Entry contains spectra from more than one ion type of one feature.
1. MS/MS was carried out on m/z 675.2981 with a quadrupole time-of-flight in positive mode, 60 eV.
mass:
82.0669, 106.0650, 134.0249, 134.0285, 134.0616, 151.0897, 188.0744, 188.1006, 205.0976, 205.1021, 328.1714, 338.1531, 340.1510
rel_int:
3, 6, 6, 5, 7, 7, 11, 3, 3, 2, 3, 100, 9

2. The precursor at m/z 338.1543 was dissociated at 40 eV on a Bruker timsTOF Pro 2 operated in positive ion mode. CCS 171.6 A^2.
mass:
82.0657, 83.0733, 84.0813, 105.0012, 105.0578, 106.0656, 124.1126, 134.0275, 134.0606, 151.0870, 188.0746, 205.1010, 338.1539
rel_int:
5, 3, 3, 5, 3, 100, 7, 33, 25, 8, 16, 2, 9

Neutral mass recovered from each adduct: 337.1454 from 675.2981 as [2M+H]+; 337.1470 from 338.1543 as [M+H]+.
Composition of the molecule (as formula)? C16H23N3O3S. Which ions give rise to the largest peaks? from the [M+H]+ precursor, 188.0746 C8H14NO2S+; 151.0870 C8H11N2O+; 134.0606 C8H8NO+; 134.0275 C4H8NO2S+; 106.0656 C7H8N+. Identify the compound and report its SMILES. O=C(CCc1ccncc1)NC1CCN(S(=O)(=O)C2CC2)CC1.
